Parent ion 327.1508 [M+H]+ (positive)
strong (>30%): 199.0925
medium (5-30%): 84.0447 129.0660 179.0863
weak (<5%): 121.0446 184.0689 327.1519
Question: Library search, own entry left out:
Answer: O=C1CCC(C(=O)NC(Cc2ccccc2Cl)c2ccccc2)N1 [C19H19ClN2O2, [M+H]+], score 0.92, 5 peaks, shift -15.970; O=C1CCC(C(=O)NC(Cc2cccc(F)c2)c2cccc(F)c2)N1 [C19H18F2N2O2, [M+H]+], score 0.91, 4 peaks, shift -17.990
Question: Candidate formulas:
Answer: C19H19FN2O2 (+1.4 ppm), C11H26N4O3S2 (-3.4 ppm), C11H18N8O4 (-4.8 ppm), C14H28ClO4P (+6.6 ppm), C15H15FN8 (+9.7 ppm); 42 CHNOPSFCl formulas within 10 ppm
Question: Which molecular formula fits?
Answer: C19H19FN2O2
Question: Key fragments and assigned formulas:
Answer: 199.0925 C14H12F+; 129.0660 C5H9N2O2+; 84.0447 C4H6NO+
Question: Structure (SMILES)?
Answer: O=C1CCC(C(=O)NC(Cc2ccccc2)c2ccccc2F)N1
Question: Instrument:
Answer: Bruker timsTOF Pro 2
Question: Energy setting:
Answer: 20 eV
Question: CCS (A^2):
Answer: 200.3
